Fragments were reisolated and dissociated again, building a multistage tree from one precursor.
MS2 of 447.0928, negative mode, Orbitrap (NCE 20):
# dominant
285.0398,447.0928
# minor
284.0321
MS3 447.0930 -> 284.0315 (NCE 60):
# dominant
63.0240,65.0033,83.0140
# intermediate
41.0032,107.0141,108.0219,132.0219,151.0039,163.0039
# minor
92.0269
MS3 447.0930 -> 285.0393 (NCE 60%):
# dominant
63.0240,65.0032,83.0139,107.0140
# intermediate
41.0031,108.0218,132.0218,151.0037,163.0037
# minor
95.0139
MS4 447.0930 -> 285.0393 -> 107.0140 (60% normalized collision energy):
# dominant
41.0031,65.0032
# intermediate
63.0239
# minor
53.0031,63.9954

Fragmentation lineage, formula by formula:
C21H19O11- -(C6H11O5)-> C15H8O6-
C21H19O11- -(C6H10O5)-> C15H9O6- -(C9H6O4)-> C6H3O2-
{"adduct": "[M-H]-", "formula": "C21H20O11", "smiles": "O=c1c(O)c(-c2ccc(O)cc2)oc2cc(OC3OC(CO)C(O)C(O)C3O)cc(O)c12", "reported_from": "Sedum sarmentosum, Maclura pomifera, among others"}
